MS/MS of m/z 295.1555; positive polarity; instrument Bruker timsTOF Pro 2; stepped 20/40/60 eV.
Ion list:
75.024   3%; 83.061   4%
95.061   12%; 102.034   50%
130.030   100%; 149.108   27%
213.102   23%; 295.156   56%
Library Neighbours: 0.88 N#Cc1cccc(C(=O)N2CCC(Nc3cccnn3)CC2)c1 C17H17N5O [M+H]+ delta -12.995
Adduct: [M+H]+
Neutral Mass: 294.1481
Candidate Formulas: C17H18N4O (+0.6 ppm), C15H23N2O2P (-5.1 ppm), C11H23ClN4O3 (+8.0 ppm), C10H23N4O4P (+8.6 ppm), C13H24ClFN2O2 (-9.6 ppm); 21 CHNOPSFCl formulas within 10 ppm
Formula: C17H18N4O
Fragments: 213.102 C13H13N2O+; 149.108 C9H13N2+; 130.030 C8H4NO+; 102.034 C7H4N+; 95.061 C5H7N2+
Smiles: Cn1cc(C2CCCCN2C(=O)c2cccc(C#N)c2)cn1
